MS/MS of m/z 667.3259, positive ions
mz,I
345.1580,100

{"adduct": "[2M+Na]+", "neutral_mass": "322.1681", "formula": "C20H22N2O2", "precursor_ion": "C40H44N4NaO4+", "fragments": "345.1580 C20H22N2NaO2+", "instrument": "Bruker timsTOF Pro 2", "collision_energy": "stepped 20/40/60 eV", "ccs": "264.3"}
